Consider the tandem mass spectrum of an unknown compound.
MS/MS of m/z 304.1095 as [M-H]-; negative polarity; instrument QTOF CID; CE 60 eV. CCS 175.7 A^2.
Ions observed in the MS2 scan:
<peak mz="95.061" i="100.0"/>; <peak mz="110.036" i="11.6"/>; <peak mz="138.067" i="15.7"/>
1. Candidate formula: C15H16FN3O3
2. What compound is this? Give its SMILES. CCn1cc(C(=O)NCC(C(=O)O)c2ccc(F)cc2)cn1
